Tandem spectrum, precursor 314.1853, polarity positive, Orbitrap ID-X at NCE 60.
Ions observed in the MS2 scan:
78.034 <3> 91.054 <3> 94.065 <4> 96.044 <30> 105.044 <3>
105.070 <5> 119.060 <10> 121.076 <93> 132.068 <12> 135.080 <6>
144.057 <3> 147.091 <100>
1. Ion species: [M+H]+
2. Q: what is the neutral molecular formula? C18H23N3O2
3. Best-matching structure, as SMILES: C1CN(CC(O)c2ccc(OC)cc2)CCN1c1ccccn1
4. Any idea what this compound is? 1-(4-METHOXYPHENYL)-2-[4-(PYRIDIN-2-YL)PIPERAZIN-1-YL]ETHAN-1-OL
